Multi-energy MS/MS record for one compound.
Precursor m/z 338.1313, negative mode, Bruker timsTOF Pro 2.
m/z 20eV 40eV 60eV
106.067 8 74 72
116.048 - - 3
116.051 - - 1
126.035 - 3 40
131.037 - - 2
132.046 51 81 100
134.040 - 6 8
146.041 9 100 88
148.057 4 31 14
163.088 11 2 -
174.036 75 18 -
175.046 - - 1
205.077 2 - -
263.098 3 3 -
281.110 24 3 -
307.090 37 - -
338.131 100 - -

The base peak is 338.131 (C19H17FN3O2-) when the collision energy is low and 132.046 (C8H6NO-) when it is high.
1. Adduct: [M-H]-
2. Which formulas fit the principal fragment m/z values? 307.090 C18H12FN2O2-, 281.110 C17H14FN2O-, 174.036 C10H5FNO-, 163.088 C9H11N2O-, 148.057 C9H7FN-, 146.041 C9H5FN-, 132.046 C8H6NO-, 126.035 C9H4N-
3. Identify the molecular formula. C19H18FN3O2
4. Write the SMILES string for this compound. CNC(=O)Cc1ccccc1NC(=O)Cc1c[nH]c2cc(F)ccc12
